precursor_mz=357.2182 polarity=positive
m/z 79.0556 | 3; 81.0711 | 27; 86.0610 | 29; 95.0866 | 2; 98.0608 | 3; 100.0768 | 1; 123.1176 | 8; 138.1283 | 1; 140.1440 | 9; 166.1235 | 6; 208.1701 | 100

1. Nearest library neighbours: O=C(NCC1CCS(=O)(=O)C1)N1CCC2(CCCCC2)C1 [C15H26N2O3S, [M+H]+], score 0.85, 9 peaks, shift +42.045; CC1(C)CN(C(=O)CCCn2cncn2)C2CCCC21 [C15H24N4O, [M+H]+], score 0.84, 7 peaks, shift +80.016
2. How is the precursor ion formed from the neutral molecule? [M+H]+
3. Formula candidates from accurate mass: C12H30FN6O3P (+2.3 ppm), C21H28N2O3 (+2.6 ppm), C15H33ClN2O5 (+8.8 ppm); 41 CHNOPSFCl formulas within 10 ppm
4. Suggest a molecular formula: C21H28N2O3
5. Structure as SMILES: COc1cc(C#N)ccc1OCCCC(=O)N1CCCC2CCCCC21
6. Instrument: Bruker timsTOF Pro 2
7. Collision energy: 40 eV
8. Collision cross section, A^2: 193.7
